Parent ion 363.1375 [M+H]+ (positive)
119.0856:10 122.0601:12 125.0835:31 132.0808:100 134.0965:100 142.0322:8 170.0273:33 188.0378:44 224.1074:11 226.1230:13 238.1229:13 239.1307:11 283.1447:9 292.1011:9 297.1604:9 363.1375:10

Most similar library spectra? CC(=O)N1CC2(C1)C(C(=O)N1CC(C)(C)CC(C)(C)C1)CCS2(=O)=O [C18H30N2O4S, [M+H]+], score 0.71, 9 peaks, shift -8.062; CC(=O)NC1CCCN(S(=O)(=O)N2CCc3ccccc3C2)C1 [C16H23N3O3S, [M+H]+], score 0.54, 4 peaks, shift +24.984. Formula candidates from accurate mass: C18H22N2O4S (+0.5 ppm), C16H24F2N2OS2 (+1.1 ppm), C13H29Cl2N2O3P (+2.6 ppm), C14H26F3O3PS (+2.7 ppm); 53 CHNOPSFCl formulas within 5 ppm. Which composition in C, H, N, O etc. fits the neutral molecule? C18H22N2O4S. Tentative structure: CC(=O)N1CC2(C1)C(C(=O)N1CCc3ccccc3C1)CCS2(=O)=O. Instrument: Orbitrap ID-X. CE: 30% (normalized).
